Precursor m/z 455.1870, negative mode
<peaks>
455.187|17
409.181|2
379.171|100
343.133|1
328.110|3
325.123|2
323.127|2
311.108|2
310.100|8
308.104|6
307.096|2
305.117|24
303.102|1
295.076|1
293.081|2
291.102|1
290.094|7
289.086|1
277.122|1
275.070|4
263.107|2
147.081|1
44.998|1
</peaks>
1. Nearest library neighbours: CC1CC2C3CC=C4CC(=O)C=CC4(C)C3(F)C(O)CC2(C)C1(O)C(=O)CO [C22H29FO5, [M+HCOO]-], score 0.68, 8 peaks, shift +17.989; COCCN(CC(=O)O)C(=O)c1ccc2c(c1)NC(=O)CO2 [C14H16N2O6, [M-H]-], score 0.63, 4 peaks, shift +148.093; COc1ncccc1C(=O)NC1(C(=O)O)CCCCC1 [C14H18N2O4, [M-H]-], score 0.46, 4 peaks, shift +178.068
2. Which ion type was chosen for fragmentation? [M+HCOO]-
3. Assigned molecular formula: C22H28F2O5
4. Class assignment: Lipids and lipid-like molecules > Steroids and steroid derivatives > Hydroxysteroids
5. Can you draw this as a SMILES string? CC1CC2C3CC(F)C4=CC(=O)C=CC4(C)C3(F)C(O)CC2(C)C1(O)C(=O)CO
6. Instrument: Orbitrap ID-X, MSn scans merged into one pseudo-MS2
7. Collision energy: merged NCE 15/20/30/40/60
